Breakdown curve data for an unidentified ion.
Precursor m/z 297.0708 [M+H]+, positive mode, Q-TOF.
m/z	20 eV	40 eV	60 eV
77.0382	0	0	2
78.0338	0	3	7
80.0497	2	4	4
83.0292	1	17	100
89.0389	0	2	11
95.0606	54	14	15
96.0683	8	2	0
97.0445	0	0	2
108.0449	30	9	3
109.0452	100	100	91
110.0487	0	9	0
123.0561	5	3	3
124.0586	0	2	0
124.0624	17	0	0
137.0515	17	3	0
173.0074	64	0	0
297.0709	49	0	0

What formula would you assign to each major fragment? 173.0074 C7H6FO2S+; 124.0624 C6H8N2O+; 109.0452 C7H6F+; 108.0449 C6H6NO+; 95.0606 C5H7N2+; 89.0389 C7H5+
Anyone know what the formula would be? C13H13FN2O3S
Resolved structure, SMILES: Cc1ccc(S(=O)(=O)Nc2nocc2C2CC2)cc1F
Name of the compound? N-(4-cyclopropyl-1,2-oxazol-3-yl)-3-fluoro-4-methylbenzene-1-sulfonamide
